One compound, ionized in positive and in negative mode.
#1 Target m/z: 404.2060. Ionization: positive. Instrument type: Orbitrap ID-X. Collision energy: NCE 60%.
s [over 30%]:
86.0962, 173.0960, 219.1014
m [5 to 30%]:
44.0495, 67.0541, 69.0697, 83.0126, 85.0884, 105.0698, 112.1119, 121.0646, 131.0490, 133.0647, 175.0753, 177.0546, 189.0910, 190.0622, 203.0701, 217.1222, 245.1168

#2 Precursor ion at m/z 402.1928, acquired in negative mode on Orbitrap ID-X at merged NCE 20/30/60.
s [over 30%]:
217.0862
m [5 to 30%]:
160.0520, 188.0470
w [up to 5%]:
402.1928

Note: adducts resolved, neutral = 403.1987 from 404.2060 as [M+H]+; 403.2001 from 402.1928 as [M-H]-.
From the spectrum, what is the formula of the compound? C22H29NO6. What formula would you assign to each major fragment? from the [M+H]+ precursor, 219.1014 C13H15O3+; 177.0546 C10H9O3+; 173.0960 C12H13O+; 86.0962 C5H12N+; 69.0697 C5H9+. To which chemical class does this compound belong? Organic acids and derivatives / Carboxylic acids and derivatives. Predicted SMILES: CCCc1cc(=O)oc2c(C)c(OC(C)C(=O)NC(C(=O)O)C(C)CC)ccc12. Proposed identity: EiM07-16925.
